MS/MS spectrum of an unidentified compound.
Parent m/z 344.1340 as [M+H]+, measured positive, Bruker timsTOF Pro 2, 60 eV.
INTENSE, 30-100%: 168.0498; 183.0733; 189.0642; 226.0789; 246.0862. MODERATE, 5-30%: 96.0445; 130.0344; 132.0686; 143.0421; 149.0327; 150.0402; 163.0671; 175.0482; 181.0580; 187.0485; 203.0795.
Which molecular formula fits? C14H16F3N5O2
What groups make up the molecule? urea, imidazole, trifluoromethyl
Tentative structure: Cc1cc(NC(=O)NCC2CCc3nc(C(F)(F)F)cn3C2)no1
